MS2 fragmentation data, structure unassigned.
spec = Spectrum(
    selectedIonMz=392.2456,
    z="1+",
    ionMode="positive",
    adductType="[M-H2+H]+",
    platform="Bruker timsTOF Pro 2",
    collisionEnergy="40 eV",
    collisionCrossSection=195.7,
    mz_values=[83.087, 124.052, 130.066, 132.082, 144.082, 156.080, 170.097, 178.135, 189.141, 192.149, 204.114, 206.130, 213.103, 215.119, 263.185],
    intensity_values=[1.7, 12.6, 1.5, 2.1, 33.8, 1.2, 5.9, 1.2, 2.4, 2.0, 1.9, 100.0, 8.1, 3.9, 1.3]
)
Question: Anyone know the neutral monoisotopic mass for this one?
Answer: 393.2529
Question: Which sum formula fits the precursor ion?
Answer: C23H30N5O+
Question: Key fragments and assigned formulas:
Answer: 213.103 C13H13N2O+; 206.130 C11H16N3O+; 170.097 C12H12N+; 144.082 C10H10N+; 124.052 C5H6N3O+
Question: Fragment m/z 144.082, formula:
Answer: C10H10N+
Question: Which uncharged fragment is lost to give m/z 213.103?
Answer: C10H17N3
Question: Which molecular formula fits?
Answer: C23H31N5O
Question: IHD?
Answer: 11
Question: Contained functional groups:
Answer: aniline nitrogen, urea, benzene ring, pyrazole
Question: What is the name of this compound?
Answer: N-(3-cyclohexyl-1-methyl-1H-pyrazol-4-yl)-1H,2H,3H,4H,5H,11H,11aH-[1,4]diazepino[1,2-a]indole-2-carboxamide
Question: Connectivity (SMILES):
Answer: Cn1cc(NC(=O)N2CCCN3c4ccccc4CC3C2)c(C2CCCCC2)n1
